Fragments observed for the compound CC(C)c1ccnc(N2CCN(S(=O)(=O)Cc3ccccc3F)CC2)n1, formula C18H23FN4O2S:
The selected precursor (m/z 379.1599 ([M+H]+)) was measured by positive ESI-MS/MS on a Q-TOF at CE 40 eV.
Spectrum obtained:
(83.0301,4), (109.0457,100), (138.1039,20), (164.1197,15), (205.1460,11)
